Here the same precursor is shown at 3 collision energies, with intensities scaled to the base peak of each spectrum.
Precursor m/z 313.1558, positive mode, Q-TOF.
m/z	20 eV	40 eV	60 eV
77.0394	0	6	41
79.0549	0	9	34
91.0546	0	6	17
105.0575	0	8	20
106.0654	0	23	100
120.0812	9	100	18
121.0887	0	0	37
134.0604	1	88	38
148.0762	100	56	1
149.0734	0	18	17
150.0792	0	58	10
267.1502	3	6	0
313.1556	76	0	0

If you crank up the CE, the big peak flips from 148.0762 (C9H10NO+) to 106.0654 (C7H8N+).
adduct: [M+H]+
fragments: 150.0792 C8H10N2O+, 149.0734 C8H9N2O+, 148.0762 C9H10NO+, 134.0604 C8H8NO+, 121.0887 C8H11N+, 120.0812 C8H10N+, 106.0654 C7H8N+, 105.0575 C7H7N+
formula: C18H20N2O3
smiles: CN(C)c1cccc(C(=O)NC(Cc2ccccc2)C(=O)O)c1
